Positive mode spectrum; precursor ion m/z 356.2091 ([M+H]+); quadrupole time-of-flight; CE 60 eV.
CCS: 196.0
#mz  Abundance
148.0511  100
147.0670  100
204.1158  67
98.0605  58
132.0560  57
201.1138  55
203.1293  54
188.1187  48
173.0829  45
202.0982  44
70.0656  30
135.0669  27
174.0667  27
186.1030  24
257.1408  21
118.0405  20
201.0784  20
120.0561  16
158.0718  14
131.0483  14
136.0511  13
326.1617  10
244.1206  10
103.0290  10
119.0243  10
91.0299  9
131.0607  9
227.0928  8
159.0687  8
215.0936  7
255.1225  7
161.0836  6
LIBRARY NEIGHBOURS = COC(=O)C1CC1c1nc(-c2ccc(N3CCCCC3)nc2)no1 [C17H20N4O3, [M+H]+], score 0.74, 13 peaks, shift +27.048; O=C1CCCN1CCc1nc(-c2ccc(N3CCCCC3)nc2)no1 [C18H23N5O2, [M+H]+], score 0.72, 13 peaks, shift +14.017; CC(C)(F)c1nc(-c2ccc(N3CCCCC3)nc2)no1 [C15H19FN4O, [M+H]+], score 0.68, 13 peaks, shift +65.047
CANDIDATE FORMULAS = C18H30ClN3O2 (-2.3 ppm), C19H25N5O2 (+2.8 ppm), C16H29ClF3N3 (+4.5 ppm), C16H35ClNO3P (-7.0 ppm), C16H31F2NO3S (+7.2 ppm); 33 CHNOPSFCl formulas within 10 ppm
FORMULA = C19H25N5O2
FRAGMENTS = 203.1293 C11H15N4+; 202.0982 C11H12N3O+; 201.1138 C11H13N4+; 173.0829 C9H9N4+; 148.0511 C7H6N3O+; 147.0670 C7H7N4+; 132.0560 C7H6N3+; 98.0605 C5H8NO+
SMILES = c1cc(N2CCCCC2)ncc1-c1noc(C2CCN(C(=O)CC)C2)n1
NAME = 1-(3-{3-[6-(piperidin-1-yl)pyridin-3-yl]-1,2,4-oxadiazol-5-yl}pyrrolidin-1-yl)propan-1-one
